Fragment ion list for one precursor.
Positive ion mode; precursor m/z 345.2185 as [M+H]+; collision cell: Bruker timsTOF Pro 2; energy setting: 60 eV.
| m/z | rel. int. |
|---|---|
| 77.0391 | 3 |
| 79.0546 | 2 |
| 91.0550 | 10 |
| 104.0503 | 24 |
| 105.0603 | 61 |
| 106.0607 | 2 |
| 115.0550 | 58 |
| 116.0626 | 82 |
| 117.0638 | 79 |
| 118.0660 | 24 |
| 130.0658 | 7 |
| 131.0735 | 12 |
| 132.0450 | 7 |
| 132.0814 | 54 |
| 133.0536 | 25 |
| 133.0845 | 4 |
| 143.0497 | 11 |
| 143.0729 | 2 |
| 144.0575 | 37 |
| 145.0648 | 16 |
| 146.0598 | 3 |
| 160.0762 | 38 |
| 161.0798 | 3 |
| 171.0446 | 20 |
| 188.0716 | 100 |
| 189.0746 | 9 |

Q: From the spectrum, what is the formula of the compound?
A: C20H28N2O3
Q: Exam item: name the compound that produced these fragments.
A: 7-(7-tert-butyl-1,4-oxazepane-4-carbonyl)-2,3,4,5-tetrahydro-1H-1-benzazepin-2-one
Q: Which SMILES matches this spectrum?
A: CC(C)(C)C1CCN(C(=O)c2ccc3c(c2)CCCC(=O)N3)CCO1
